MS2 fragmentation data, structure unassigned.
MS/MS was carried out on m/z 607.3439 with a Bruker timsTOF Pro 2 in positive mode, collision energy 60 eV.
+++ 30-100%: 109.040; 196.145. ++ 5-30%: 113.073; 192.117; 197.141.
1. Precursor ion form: [2M+H]+
2. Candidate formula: C15H21N5O2
3. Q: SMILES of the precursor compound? [nH]1ncc(C(=O)NC2CCCC2Oc2cnn(CC)c2)c1C
